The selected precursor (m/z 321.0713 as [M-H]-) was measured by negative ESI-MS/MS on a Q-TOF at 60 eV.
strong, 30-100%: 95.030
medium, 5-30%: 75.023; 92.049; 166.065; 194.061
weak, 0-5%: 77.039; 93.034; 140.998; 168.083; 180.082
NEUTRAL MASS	322.0787
FORMULA	C15H15FN2O3S
SMILES	CN(CC(=O)Nc1ccccc1)S(=O)(=O)c1ccccc1F
